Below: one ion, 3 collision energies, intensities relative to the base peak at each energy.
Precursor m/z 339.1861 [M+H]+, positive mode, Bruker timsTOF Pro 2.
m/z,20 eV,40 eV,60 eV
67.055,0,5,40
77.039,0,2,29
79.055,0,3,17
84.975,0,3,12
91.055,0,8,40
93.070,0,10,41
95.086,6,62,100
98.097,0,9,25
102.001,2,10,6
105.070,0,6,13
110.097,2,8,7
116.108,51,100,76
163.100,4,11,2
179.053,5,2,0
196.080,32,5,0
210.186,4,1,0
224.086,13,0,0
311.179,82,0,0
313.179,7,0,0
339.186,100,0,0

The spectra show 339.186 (C16H27N4O2S+) as the strongest signal at low energy, with 95.086 (C7H11+) taking its place at high energy.
Assign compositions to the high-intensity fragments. 224.086 C10H14N3OS+, 116.108 C6H14NO+, 105.070 C8H9+, 98.097 C6H12N+, 95.086 C7H11+, 93.070 C7H9+, 91.055 C7H7+, 79.055 C6H7+. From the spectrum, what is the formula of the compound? C16H26N4O2S. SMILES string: CC1(C)CN(C2(CNC(=O)c3cnns3)CCCCC2)CCO1.
